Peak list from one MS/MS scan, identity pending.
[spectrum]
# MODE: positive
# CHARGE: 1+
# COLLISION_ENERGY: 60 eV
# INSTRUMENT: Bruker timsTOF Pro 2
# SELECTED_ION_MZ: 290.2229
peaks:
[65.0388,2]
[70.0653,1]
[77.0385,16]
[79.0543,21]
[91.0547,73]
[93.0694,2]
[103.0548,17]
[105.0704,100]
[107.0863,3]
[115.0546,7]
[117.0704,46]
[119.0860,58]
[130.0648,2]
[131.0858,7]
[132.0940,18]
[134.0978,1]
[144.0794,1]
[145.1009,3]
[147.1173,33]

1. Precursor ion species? [M+H]+
2. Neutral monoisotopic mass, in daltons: 289.2154
3. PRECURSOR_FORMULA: C17H28N3O+
4. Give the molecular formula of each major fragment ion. 147.1173 C11H15+, 132.0940 C10H12+, 119.0860 C9H11+, 117.0704 C9H9+, 105.0704 C8H9+, 103.0548 C8H7+, 91.0547 C7H7+, 79.0543 C6H7+
5. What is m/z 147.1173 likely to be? C11H15+
6. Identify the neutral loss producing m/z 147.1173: C6H13N3O
7. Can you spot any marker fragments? 91.0547 = benzyl/tropylium, 77.0385 = phenyl
8. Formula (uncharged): C17H27N3O
9. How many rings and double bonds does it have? 6
10. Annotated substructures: tertiary amine; urea; benzene ring
11. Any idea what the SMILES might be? CC(C)c1ccc(CCN2CCCN(C(N)=O)CC2)cc1
12. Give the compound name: 4-{2-[4-(propan-2-yl)phenyl]ethyl}-1,4-diazepane-1-carboxamide
